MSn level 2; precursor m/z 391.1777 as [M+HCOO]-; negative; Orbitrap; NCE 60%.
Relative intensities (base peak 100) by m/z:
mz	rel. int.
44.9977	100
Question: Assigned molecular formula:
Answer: C21H22N4O
Question: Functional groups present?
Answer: amide, benzene ring, imidazole, pyrimidine
Question: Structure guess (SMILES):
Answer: Cc1ccccc1C1CC(N(C(=O)c2cnc3nccn3c2)C2CC2)C1
